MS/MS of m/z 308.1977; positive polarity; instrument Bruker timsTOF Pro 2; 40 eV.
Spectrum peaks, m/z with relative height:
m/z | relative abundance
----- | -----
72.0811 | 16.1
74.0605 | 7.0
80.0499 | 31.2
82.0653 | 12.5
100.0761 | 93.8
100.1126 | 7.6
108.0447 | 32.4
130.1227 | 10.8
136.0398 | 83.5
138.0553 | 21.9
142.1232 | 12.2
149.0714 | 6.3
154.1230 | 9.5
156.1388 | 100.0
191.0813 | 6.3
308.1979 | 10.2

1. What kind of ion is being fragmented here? [M+H]+
2. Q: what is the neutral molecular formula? C16H25N3O3
3. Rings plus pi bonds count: 6
4. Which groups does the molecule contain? amide; tertiary amine; pyridine; morpholine
5. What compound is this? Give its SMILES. CC(C)CN1CCOC(CNC(=O)c2ccn(C)c(=O)c2)C1
